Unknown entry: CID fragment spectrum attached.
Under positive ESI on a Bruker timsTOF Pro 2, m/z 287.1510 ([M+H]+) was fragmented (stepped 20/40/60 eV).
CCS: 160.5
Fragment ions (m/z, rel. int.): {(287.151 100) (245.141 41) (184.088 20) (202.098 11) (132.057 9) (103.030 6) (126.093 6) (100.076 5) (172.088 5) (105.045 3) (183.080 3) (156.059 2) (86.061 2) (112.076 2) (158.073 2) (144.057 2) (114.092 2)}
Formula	C15H18N4O2
Smiles	C12CCN(c3ncccc3C#N)CC1N(C(C)=O)CCO2
